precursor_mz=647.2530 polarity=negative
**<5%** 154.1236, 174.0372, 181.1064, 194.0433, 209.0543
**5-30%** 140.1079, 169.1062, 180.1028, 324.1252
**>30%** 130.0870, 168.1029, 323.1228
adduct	[2M-H]-
neutral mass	324.1297
formula	C13H19F3N2O4
fragments	323.1228 C13H18F3N2O4-; 209.0543 C7H8F3N2O2-; 194.0433 C7H7F3NO2-; 180.1028 C10H14NO2-; 174.0372 C7H6F2NO2-; 168.1029 C9H14NO2-; 140.1079 C8H14NO-; 130.0870 C6H12NO2-
groups	carboxylic acid, amide, lactam, trifluoromethyl
smiles	CC(C)CC(NC(=O)C1CC(=O)N(CC(F)(F)F)C1)C(=O)O
instrument	Bruker timsTOF Pro 2
collision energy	60 eV
ccs	247.6
